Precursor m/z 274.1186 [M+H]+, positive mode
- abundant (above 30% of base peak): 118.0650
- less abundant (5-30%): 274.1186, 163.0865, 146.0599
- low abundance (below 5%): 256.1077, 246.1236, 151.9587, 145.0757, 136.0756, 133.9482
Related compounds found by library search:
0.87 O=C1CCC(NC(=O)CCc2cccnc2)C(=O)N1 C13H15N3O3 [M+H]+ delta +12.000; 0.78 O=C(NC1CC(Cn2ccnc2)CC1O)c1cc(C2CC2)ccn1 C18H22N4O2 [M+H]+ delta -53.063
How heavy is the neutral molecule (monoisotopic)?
273.1113
Suggest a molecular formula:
C14H15N3O3
The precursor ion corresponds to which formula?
C14H16N3O3+
Fragmentation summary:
163.0865 C9H11N2O+; 146.0599 C9H8NO+; 136.0756 C8H10NO+; 118.0650 C8H8N+
How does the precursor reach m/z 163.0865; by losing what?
C5H5NO2
Which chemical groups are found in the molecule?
amide; imide; pyridine
Output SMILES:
O=C1CCC(NC(=O)C2CCc3cccnc32)C(=O)N1
Instrument:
Orbitrap ID-X
Which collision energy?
NCE 30%
